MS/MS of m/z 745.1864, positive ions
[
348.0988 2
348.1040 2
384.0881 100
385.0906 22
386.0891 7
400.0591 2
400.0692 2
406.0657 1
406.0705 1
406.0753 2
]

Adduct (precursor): [2M+Na]+. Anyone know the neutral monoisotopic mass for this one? 361.0984. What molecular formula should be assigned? C18H19NO5S. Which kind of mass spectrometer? Bruker timsTOF Pro 2. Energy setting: 20 eV. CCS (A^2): 257.1.
